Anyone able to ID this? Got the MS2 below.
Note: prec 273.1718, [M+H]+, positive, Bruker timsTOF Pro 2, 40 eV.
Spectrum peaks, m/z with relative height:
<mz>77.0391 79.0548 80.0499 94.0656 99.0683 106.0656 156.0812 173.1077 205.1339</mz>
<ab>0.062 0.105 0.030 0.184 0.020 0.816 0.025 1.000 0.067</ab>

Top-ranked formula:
C15H20N4O
Structure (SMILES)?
COC1CC(c2ncc[nH]2)N(Cc2cccc(C)n2)C1
